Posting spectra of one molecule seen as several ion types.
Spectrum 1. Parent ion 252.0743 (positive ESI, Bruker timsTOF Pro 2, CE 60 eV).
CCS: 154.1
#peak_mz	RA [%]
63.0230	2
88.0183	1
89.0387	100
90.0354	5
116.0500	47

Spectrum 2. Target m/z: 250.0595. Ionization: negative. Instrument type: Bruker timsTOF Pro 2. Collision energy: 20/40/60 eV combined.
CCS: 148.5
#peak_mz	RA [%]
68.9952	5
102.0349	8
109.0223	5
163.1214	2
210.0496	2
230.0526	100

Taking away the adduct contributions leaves 251.0670 from 252.0743 as [M+H]+; 251.0668 from 250.0595 as [M-H]-.
- Write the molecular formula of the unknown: C12H8F3N3
- Major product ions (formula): from the [M-H]- precursor, 230.0526 C12H6F2N3-, 109.0223 C5H2FN2-, 102.0349 C7H4N-, 68.9952 CF3-
- Structure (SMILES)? N#Cc1ccc(Cn2ccc(C(F)(F)F)n2)cc1
